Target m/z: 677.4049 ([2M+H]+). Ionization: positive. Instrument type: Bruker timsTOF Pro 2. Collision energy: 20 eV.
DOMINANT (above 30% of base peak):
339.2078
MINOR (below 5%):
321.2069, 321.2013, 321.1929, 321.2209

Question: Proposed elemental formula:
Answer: C21H26N2O2
